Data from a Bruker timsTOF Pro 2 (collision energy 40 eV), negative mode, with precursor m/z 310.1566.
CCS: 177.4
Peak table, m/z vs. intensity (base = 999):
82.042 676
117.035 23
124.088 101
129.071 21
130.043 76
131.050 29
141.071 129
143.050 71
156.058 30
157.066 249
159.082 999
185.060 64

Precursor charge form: [M-H]-
Fragment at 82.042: C3H4N3-
Molecular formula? C18H21N3O2
Calc. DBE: 10
Detected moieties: amide, benzene ring, pyrazole
Molecular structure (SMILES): c12ccccc1C1(CCO2)CC1C(=O)Nc1ccnn1CCC
